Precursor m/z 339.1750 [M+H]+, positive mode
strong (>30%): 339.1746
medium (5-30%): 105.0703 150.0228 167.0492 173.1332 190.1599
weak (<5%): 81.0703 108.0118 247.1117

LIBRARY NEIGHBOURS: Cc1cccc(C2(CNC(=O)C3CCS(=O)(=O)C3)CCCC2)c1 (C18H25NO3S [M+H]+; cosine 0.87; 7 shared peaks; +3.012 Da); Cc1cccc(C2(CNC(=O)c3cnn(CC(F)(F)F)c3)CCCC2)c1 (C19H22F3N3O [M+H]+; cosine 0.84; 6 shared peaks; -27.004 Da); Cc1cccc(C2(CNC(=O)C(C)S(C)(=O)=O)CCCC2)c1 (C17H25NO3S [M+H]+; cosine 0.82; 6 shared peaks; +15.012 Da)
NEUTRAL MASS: 338.1664
FORMULA: C17H26N2O3S
FRAGMENTS: 190.1599 C13H20N+, 173.1332 C13H17+, 150.0228 C4H8NO3S+, 108.0118 C2H6NO2S+, 105.0703 C8H9+
RDBE: 6
SMILES: Cc1cccc(C2(CNC(=O)CCNS(C)(=O)=O)CCCC2)c1
INSTRUMENT: Bruker timsTOF Pro 2
COLLISION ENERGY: 20 eV
CCS: 178.3
